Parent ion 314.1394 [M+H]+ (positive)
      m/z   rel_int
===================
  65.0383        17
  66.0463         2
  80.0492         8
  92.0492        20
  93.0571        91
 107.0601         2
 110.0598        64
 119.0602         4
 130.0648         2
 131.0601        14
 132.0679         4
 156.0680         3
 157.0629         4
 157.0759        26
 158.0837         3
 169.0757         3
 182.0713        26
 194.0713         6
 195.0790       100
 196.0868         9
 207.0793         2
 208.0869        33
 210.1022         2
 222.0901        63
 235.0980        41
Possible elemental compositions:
C12H25Cl2N3O2 (-0.8 ppm), C11H16F5N5 (-1.5 ppm), C19H15N5 (-2.0 ppm), C8H20FN7O3S (-3.6 ppm), C10H23N3O6S (+4.4 ppm); 15 CHNOPSFCl formulas within 5 ppm
Molecular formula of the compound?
C19H15N5
Note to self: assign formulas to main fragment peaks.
235.0980 C14H11N4+; 222.0901 C13H10N4+; 208.0869 C13H10N3+; 196.0868 C12H10N3+; 195.0790 C12H9N3+; 93.0571 C6H7N+; 92.0492 C6H6N+; 80.0492 C5H6N+
Structure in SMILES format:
Cc1cc(NCc2ccccn2)n2c(nc3ccccc32)c1C#N
Instrument:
Orbitrap ID-X
CE:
NCE 60%
